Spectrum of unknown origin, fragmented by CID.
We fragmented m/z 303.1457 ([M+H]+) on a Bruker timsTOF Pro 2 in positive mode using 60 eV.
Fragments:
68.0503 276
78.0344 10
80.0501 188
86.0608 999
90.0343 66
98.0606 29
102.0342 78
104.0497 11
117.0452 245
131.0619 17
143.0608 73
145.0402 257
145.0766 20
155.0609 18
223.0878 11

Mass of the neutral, [M+H]+ basis: 303.1457 - 1.0073 = 302.1384 Da
33 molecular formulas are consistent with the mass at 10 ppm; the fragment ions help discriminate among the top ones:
C15H18N4O3 +1.8 ppm, 87%
C12H19FN4O4 -2.0 ppm, 57%
C13H23N2O4P -3.7 ppm, 57%
C9H19N8O2P +5.2 ppm, 72%
C13H17F3N4O +9.9 ppm, 72%
Fragment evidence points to C15H18N4O3; deviation +1.8 ppm, 9 rings plus double bonds.
MS2 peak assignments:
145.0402 C8H5N2O+, loss of C7H14N2O2
143.0608 C9H7N2+, loss of C6H12N2O3
117.0452 C7H5N2+, loss of C8H14N2O3
102.0342 C7H4N+, loss of C8H15N3O3
86.0608 C4H8NO+, loss of C11H11N3O2
80.0501 C5H6N+, loss of C10H13N3O3
68.0503 C4H6N+, loss of C11H13N3O3
Fragment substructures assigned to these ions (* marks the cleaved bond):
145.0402 *C(=O)Nc1ccccc1C#N
117.0452 *Nc1ccccc1C#N
102.0342 *c1ccccc1C#N
86.0608 *C1CC(O)CN1*
Structure: N#Cc1ccccc1NC(=O)CCN1CC(O)CC1C(N)=O (C15H18N4O3).
